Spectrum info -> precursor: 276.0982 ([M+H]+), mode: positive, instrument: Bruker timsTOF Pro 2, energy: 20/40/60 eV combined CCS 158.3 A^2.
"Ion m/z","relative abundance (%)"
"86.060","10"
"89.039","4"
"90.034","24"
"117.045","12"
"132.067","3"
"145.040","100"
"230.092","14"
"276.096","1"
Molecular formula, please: C13H13N3O4
Inferred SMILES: C(=O)(c1n[nH]c2ccccc12)N1CCOCC1C(=O)O
